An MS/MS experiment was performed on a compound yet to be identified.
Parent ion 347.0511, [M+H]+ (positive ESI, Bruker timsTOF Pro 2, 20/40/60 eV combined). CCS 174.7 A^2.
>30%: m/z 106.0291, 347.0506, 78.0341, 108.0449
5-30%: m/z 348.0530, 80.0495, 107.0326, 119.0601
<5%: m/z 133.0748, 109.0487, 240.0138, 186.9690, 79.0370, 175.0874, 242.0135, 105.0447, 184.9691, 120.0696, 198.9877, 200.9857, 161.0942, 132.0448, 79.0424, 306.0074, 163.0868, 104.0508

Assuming [M+H]+, subtracting the adduct gives 347.0511 - 1.0073 = 346.0438 Da for the neutral.
Allowing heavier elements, C15H15BrN4O fits at +2.6 ppm (RDBE 10).
Identify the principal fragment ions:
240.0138 C9H11BrN3+, loss of C6H5NO
133.0748 C8H9N2+, loss of C7H7BrN2O
119.0601 C7H7N2+, loss of C8H9BrN2O
108.0449 C6H6NO+, loss of C9H10BrN3
106.0291 C6H4NO+, loss of C9H12BrN3
80.0495 C5H6N+, loss of C10H10BrN3O
78.0341 C5H4N+, loss of C10H12BrN3O
Conclusion: 1-(5-bromopyridin-3-yl)-4-(pyridine-3-carbonyl)piperazine, C15H15BrN4O, O=C(c1cccnc1)N1CCN(c2cncc(Br)c2)CC1.
Isomers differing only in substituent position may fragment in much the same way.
